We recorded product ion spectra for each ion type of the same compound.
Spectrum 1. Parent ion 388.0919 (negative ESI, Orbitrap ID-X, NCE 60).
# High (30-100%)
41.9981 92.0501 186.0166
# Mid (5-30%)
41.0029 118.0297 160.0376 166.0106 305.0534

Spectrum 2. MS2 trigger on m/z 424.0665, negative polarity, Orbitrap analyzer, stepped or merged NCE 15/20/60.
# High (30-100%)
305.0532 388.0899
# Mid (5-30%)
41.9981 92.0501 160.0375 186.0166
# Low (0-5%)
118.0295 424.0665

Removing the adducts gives 389.0992 from 388.0919 as [M-H]-; 389.0971 from 424.0665 as [M+Cl]-.
1. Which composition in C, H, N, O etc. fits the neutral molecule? C19H14F3N3O3
2. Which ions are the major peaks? from the [M-H]- precursor, 166.0106 C8H2F2NO-, 160.0376 C7H5F3N-, 118.0297 C7H4NO-, 92.0501 C6H6N-, 41.9981 CNO-
3. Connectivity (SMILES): Cc1cc(C(=O)Nc2cccc(C(=O)Nc3cccc(C(F)(F)F)c3)c2)on1
